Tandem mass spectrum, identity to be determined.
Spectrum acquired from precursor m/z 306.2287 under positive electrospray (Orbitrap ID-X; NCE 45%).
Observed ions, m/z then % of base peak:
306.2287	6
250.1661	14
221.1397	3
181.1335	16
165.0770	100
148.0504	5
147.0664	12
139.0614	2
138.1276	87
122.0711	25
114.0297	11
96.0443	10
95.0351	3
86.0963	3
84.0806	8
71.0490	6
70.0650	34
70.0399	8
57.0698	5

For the [M+H]+ case the neutral comes to 306.2287 - 1.0073 = 305.2214 Da.
My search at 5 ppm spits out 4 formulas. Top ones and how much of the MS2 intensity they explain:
C16H27N5O -0.4 ppm, 97%
C16H35NS2 +1.1 ppm, 18%
C15H31NO5 +3.9 ppm, 16%
C13H28FN5O2 -4.2 ppm, 43%
The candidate C16H27N5O wins on explained fragment intensity; error -0.4 ppm, RDBE 6.
The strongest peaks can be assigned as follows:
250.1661 C12H20N5O+, loss of butene (C4H8)
181.1335 C10H17N2O+, loss of C6H11N3
165.0770 C7H9N4O+, loss of C9H19N
147.0664 C7H7N4+, loss of C9H21NO
138.1276 C9H16N+, loss of C7H12N4O
122.0711 C6H8N3+, loss of C10H20N2O
70.0650 C4H8N+, loss of C12H20N4O
The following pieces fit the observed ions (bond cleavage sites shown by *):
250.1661 *n1cnc(C(=O)NC2CC(N3CCCCC3)C2)n1
181.1335 *C(=O)NC1CC(N2CCCCC2)C1
165.0770 *NC(=O)c1ncn(C(C)(C)C)n1
138.1276 *C1CC(N2CCCCC2)C1
This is 1-tert-butyl-N-[3-(piperidin-1-yl)cyclobutyl]-1H-1,2,4-triazole-3-carboxamide (C16H27N5O): CC(C)(C)n1cnc(C(=O)NC2CC(N3CCCCC3)C2)n1
The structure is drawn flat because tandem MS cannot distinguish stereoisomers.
